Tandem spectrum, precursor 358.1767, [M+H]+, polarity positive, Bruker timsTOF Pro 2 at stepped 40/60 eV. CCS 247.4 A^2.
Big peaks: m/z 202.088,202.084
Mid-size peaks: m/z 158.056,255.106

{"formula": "C19H23N3O4", "smiles": "COc1ccc2ccn(C(C)C(=O)N3CCN(C(C)=O)CC3)c(=O)c2c1"}
